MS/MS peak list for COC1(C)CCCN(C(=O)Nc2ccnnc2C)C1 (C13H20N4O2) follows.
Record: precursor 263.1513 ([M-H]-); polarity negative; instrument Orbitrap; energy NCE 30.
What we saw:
41.9981 13
108.0563 39
134.0355 18
231.1246 100
263.1509 50
